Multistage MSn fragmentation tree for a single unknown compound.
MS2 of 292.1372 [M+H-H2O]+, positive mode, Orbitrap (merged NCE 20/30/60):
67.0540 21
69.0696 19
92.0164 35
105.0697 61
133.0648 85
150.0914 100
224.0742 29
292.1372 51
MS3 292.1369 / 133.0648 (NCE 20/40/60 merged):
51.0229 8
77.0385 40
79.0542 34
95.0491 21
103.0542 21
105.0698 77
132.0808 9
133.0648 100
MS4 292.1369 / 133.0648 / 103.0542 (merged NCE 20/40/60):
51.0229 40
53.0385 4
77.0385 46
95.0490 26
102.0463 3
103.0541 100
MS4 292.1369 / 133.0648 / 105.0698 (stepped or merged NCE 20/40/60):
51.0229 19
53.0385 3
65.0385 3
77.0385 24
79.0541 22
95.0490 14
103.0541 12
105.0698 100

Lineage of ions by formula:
C16H22NO2S+, minus C7H13NOS gives C9H9O+, minus CH2O gives C8H7+
C16H22NO2S+, minus C7H13NOS gives C9H9O+, minus CO gives C8H9+
FORMULA: C16H23NO3S
SMILES: O=C(CSC1CCCC1)NCC1(O)CCCc2occc21
NAME: 2-(cyclopentylsulfanyl)-N-[(4-hydroxy-4,5,6,7-tetrahydro-1-benzofuran-4-yl)methyl]acetamide
